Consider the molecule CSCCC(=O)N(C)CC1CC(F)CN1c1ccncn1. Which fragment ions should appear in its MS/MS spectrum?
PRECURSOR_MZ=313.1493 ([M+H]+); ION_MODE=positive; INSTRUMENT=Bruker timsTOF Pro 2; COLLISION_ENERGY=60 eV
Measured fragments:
MZ         Rel. Int.
=====================
75.027     25
80.050     28
82.066     33
94.062     22
96.081     35
132.059    24
160.087    100
180.094    39
Collision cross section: 173.2
